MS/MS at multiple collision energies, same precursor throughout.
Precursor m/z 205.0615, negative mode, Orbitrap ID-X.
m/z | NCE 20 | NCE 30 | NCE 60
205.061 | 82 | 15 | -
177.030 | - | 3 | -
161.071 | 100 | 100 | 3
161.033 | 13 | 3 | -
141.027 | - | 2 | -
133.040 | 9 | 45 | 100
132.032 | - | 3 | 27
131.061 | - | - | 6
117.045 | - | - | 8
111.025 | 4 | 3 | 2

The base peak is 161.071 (C9H9N2O-) when the collision energy is low and 133.040 (C7H5N2O-) when it is high.
Question: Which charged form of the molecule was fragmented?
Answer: [M-H]-
Question: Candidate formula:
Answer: C10H10N2O3
Question: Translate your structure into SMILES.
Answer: CCn1c(=O)[nH]c2ccc(C(=O)O)cc21
